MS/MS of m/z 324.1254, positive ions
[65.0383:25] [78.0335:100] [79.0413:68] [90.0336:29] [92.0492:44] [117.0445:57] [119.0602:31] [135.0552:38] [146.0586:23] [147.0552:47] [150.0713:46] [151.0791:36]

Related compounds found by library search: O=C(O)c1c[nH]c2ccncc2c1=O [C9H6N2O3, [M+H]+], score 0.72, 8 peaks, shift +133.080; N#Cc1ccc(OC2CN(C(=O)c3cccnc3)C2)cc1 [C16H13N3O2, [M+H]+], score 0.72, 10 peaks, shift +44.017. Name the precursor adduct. [M+H]+. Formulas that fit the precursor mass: C17H14FN5O (-0.4 ppm), C7H20F3N7S2 (+2.3 ppm), C10H20F3NO7 (-3.3 ppm), C12H23ClN3O3P (+4.9 ppm); 23 CHNOPSFCl formulas within 5 ppm. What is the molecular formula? C17H14FN5O. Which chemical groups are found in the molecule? amide; benzene ring; pyridine; aryl fluoride. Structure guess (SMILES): n1ccn(-c2cncc(C(=O)N3CCCc4ccc(F)cc43)c2)n1. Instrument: Orbitrap ID-X. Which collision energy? NCE 60.
